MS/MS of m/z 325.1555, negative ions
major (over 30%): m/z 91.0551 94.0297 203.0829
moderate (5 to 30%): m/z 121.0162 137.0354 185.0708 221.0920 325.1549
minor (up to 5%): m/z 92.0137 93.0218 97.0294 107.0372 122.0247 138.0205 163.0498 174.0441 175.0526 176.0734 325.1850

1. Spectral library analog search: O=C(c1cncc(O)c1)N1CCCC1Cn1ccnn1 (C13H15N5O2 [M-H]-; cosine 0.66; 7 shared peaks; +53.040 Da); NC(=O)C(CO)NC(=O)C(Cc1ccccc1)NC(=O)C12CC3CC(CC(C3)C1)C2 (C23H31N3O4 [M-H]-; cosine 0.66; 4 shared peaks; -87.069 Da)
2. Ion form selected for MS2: [M-H]-
3. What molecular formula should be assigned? C19H22N2O3
4. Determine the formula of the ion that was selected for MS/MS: C19H21N2O3-
5. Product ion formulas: 203.0829 C11H11N2O2-; 94.0297 C5H4NO-; 91.0551 C7H7-
6. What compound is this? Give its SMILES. O=C(c1cccnc1O)N1CCC(OCCc2ccccc2)CC1
7. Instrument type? Bruker timsTOF Pro 2
8. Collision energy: 40 eV
9. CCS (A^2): 186.6
